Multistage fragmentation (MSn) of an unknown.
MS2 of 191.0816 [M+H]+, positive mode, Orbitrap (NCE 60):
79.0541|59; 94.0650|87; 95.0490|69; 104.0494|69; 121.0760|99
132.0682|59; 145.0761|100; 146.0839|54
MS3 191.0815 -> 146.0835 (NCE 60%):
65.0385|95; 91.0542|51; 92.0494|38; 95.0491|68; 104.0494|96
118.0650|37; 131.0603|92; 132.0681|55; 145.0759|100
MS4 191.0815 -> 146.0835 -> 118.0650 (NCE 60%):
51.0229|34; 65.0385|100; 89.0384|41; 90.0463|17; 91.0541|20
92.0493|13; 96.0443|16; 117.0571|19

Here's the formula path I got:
C10H11N2O2+ -(CHO2)-> C9H10N2+ -(CH2N)-> C8H8N+
{"formula": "C10H10N2O2", "smiles": "Cc1nn2c(C)cccc2c1C(=O)O"}
